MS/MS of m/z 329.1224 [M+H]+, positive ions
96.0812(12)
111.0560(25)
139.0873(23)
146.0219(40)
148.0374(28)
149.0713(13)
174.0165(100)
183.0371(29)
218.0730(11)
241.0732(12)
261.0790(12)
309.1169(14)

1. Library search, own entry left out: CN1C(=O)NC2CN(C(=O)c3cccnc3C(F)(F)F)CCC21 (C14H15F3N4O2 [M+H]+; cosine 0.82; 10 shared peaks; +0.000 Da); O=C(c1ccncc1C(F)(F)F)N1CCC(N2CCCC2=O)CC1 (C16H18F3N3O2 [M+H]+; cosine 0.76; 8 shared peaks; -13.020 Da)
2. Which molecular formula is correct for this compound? C14H15F3N4O2
3. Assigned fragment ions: 309.1169 C14H15F2N4O2+, 174.0165 C7H3F3NO+, 149.0713 C8H9N2O+, 148.0374 C6H5F3N+, 146.0219 C6H3F3N+
4. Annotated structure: CN1C(=O)NC2CN(C(=O)c3ccncc3C(F)(F)F)CCC21
5. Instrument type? Bruker timsTOF Pro 2
6. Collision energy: 40 eV
7. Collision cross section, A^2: 169.7
